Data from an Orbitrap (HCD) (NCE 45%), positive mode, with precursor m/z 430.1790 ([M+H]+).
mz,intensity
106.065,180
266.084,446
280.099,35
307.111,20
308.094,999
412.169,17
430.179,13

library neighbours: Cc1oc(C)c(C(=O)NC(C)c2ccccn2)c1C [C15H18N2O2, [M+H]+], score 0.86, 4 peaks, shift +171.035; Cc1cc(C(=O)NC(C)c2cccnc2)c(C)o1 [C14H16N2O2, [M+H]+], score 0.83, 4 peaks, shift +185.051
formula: C23H20FN7O
fragments: 308.094 C16H11FN5O+, 280.099 C15H11FN5+, 266.084 C14H9FN5+, 106.065 C7H8N+
smiles: O=C(CCc1nnc2c3cc(-c4ccc(F)cc4)nn3ccn12)NCCc1cccnc1
name: 3-[9-(4-FLUOROPHENYL)PYRAZOLO[1,5-A][1,2,4]TRIAZOLO[3,4-C]PYRAZIN-3-YL]-N-[2-(3-PYRIDINYL)ETHYL]PROPANAMIDE
